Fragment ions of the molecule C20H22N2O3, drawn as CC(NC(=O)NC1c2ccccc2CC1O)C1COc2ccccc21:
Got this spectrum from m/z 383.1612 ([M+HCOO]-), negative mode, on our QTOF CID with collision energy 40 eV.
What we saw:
m/e: 121.0661; 130.0664; 148.0772; 162.0917; 173.0720; 319.1448
Abund: 10; 100; 44; 10; 3; 9
assignment: C8H9O-; C9H8N-; C9H10NO-; C10H12NO-; C10H9N2O-; C20H19N2O2-
Ion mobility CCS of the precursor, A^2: 194.7
